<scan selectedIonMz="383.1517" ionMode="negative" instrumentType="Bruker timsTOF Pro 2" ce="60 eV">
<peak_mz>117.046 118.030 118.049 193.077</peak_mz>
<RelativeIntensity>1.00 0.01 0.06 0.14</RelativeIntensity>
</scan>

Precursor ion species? [M-H]-
From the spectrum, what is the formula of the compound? C23H20N4O2
Proposed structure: CN(C)C(=O)c1ccc(NC(=O)c2ccc(-n3cnc4ccccc43)cc2)cc1
